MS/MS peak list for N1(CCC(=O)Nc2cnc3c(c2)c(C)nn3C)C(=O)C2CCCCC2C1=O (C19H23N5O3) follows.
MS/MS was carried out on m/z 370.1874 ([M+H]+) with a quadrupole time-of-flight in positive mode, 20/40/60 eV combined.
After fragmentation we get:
BIG PEAKS (30-100%):
208.097 [C11H14NO3+] 370.189 [C19H24N5O3+] 166.087 [C9H12NO2+]
MID-SIZE PEAKS (5-30%):
154.087 [C8H12NO2+] 163.098 [C8H11N4+] 81.070 [C6H9+] 217.109 [C11H13N4O+] 199.098 [C11H11N4+] 180.102 [C10H14NO2+] 95.050 [C6H7O+] 110.097 [C7H12N+] 95.086 [C7H11+]
CCS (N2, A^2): 192.8
